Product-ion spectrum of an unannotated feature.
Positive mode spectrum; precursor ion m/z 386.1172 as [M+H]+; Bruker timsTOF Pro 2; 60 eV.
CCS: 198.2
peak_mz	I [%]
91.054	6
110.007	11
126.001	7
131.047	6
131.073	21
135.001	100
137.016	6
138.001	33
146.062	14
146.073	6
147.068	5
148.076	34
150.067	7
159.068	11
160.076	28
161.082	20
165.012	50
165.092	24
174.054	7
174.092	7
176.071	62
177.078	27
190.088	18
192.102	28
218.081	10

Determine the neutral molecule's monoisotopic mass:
385.1096
Composition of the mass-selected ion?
C19H20N3O4S+
Annotated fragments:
176.071 C10H10NO2+; 165.012 C7H5N2OS+; 135.001 C6H3N2S+
What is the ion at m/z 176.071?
C10H10NO2+
Which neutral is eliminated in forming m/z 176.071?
C9H10N2O2S
What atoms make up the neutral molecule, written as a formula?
C19H19N3O4S
Equivalents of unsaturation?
12
Compound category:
Organoheterocyclic compounds > Tetrahydroisoquinolines
Which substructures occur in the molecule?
amide; methoxy; benzene ring; thiophene; pyrimidine
Predicted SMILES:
COc1cc2c(cc1OC)CN(C(=O)Cn1cnc3sccc3c1=O)CC2
